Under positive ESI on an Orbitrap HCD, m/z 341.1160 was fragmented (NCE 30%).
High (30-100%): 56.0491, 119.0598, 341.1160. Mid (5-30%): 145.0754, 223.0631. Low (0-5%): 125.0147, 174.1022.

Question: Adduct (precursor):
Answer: [M+H]+
Question: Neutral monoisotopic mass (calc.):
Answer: 340.1091
Question: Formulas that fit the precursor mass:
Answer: C18H25ClS2 (+0.3 ppm), C18H17ClN4O (-1.1 ppm), C11H16F4N6S (-1.8 ppm), C17H21ClO5 (+2.9 ppm); 39 CHNOPSFCl formulas within 5 ppm
Question: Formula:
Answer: C18H17ClN4O
Question: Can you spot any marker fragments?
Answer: 125.0147 = chlorobenzyl
Question: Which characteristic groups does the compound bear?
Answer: urea, benzene ring, imidazole, aryl chloride
Question: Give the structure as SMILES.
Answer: O=C(NCc1ccc(Cl)cc1)N1CC(n2cnc3ccccc32)C1
